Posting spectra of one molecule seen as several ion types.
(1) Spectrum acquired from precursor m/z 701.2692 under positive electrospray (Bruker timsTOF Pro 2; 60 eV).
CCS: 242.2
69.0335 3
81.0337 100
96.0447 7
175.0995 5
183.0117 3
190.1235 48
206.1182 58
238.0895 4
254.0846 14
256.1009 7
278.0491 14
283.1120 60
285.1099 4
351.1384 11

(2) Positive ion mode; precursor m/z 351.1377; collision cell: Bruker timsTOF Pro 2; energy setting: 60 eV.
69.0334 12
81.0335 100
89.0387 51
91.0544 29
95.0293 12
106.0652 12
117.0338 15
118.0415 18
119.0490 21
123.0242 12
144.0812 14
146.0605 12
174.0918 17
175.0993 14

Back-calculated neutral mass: 350.1310 from 701.2692 as [2M+H]+, 350.1304 from 351.1377 as [M+H]+.
Determine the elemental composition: C17H22N2O4S. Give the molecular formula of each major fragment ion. from the [M+H]+ precursor, 119.0490 C8H7O+; 118.0415 C8H6O+; 91.0544 C7H7+; 89.0387 C7H5+; 81.0335 C5H5O+. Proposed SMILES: N(CC)(CC)C(=O)c1cc(S(=O)(=O)NCc2ccco2)ccc1C.
